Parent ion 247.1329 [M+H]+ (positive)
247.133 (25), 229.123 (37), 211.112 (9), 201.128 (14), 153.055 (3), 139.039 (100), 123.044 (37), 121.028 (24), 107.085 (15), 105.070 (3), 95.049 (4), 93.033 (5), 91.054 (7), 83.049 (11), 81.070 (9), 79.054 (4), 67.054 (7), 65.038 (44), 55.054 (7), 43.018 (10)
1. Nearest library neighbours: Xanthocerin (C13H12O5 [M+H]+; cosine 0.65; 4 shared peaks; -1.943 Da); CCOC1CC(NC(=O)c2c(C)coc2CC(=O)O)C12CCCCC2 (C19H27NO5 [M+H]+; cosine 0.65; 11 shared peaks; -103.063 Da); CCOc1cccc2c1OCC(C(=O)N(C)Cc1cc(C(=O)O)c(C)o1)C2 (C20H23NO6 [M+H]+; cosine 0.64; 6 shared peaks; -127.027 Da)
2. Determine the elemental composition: C15H18O3
3. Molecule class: Prenol lipids / Sesquiterpenoids
4. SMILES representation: CC1=CCCC2(C)OC2C(=O)c2c(C)coc2C1
5. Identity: Zederone
6. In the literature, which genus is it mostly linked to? Curcuma
7. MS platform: Orbitrap ID-X
8. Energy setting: merged NCE 15/20/60
